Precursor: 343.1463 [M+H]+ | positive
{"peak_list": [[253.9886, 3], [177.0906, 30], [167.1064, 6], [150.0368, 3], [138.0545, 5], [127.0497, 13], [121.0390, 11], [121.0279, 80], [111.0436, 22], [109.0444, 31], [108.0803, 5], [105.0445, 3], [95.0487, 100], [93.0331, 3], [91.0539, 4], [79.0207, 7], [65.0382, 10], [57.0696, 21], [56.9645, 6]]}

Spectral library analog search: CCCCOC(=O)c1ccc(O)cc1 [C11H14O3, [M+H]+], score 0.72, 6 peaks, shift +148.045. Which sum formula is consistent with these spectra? C19H22N2O2S. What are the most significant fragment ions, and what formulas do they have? 177.0906 C11H13O2+, 138.0545 C7H8NO2+, 121.0279 C7H5O2+, 108.0803 C7H10N+, 95.0487 C6H7O+, 91.0539 C7H7+, 65.0382 C5H5+, 57.0696 C4H9+. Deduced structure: CCCCOc1cccc(C(=O)NC(=S)Nc2ccc(C)cc2)c1. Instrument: Orbitrap ID-X. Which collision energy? 60% (normalized).
